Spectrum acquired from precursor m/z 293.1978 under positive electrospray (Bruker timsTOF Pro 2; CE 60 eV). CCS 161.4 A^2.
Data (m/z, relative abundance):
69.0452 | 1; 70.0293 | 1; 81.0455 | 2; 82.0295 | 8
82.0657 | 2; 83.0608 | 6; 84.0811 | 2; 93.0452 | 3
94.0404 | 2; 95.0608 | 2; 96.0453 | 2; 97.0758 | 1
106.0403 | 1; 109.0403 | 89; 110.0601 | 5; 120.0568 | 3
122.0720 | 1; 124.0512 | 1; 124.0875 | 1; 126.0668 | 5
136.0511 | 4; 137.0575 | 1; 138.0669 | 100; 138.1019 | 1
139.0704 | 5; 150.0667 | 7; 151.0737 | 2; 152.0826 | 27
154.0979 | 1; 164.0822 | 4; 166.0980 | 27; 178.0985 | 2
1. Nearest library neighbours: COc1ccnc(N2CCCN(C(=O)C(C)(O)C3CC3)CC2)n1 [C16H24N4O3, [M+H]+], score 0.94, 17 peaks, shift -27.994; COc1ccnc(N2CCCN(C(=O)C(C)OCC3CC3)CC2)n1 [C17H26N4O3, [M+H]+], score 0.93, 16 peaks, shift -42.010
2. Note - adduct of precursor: [M+H]+
3. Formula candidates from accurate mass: C15H24N4O2 (+2.0 ppm), C10H25ClN8 (+5.0 ppm), C12H28N4O2S (-9.5 ppm); 10 CHNOPSFCl formulas within 10 ppm
4. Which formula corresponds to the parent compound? C15H24N4O2
5. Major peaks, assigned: 166.0980 C8H12N3O+, 152.0826 C7H10N3O+, 138.0669 C6H8N3O+, 109.0403 C5H5N2O+, 82.0295 C4H4NO+
6. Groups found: amide, methoxy, pyrimidine
7. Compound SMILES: CCC(C)C(=O)N1CCCN(c2nccc(OC)n2)CC1
